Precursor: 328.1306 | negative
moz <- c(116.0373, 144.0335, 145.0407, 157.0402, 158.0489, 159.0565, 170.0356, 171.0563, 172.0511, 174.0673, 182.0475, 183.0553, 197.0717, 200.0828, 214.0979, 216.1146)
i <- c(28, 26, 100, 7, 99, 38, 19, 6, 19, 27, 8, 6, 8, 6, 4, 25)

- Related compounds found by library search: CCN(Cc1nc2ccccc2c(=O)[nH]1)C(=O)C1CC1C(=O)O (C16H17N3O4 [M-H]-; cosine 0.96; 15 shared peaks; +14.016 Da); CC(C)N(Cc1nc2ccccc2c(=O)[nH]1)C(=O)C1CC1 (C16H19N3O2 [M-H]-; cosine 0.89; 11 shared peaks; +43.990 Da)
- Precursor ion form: [M-H]-
- Neutral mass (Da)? 329.1376
- Candidate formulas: C17H19N3O4 (+1.0 ppm), C10H25ClN5O3P (-1.5 ppm), C10H24FN5O2S2 (+7.1 ppm), C13H25ClFNO5 (-8.1 ppm), C13H15N9O2 (+9.1 ppm); 47 CHNOPSFCl formulas within 10 ppm
- What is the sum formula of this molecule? C17H19N3O4
- Which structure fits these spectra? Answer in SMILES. CC(C)N(Cc1nc2ccccc2c(=O)[nH]1)C(=O)C1CC1C(=O)O
- Which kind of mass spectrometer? Bruker timsTOF Pro 2
- Energy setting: 60 eV
- Collision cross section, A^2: 174.9
